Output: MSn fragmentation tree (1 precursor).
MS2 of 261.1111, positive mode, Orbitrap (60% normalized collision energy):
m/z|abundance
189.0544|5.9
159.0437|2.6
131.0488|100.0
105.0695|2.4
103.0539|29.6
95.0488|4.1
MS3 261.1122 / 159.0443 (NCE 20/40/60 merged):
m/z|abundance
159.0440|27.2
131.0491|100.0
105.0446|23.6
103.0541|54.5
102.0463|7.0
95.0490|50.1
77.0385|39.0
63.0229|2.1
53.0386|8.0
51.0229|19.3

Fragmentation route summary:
C15H17O4+, minus C5H10O2 gives C10H7O2+
Q: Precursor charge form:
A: [M+H-H2O]+
Q: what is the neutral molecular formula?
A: C15H18O5
Q: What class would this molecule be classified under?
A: Phenylpropanoids and polyketides > Coumarins and derivatives
Q: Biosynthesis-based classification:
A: Shikimates and Phenylpropanoids > Coumarins > Simple coumarins
Q: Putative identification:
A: Meranzin
Q: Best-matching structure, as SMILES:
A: COc1ccc2ccc(=O)oc2c1CC(O)C(C)(C)O
Q: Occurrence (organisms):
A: Murraya paniculata, Phebalium tuberculosum and 6 more
